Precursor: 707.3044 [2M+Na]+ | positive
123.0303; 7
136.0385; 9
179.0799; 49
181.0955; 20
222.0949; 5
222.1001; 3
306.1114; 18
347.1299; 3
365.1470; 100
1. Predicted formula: C19H22N2O4
2. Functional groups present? amide, alcohol, benzene ring, piperidine
3. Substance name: 2-{3-hydroxy-1-[2-(naphthalen-1-yloxy)acetyl]piperidin-3-yl}acetamide
4. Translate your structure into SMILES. NC(=O)CC1(O)CCCN(C(=O)COc2cccc3ccccc23)C1
5. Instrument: Bruker timsTOF Pro 2
6. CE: 60 eV
7. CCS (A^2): 244.7
